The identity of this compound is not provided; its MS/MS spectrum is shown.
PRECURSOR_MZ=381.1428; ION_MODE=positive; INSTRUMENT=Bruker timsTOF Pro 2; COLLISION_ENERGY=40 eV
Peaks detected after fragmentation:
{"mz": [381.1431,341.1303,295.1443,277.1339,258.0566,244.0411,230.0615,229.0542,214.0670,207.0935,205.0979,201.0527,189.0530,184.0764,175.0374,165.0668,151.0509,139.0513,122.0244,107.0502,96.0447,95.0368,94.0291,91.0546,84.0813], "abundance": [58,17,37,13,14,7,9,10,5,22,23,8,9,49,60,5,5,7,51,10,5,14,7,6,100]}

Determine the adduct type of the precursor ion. [M+H]+. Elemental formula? C19H19F3N2O3. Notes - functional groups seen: amide, benzene ring, pyridine, pyrrolidine, trifluoromethyl. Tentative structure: CC1(Cc2ccc(OC(F)(F)F)cc2)CCCN1C(=O)c1cc[nH]c(=O)c1. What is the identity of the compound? 4-(2-methyl-2-{[4-(trifluoromethoxy)phenyl]methyl}pyrrolidine-1-carbonyl)-1,2-dihydropyridin-2-one.
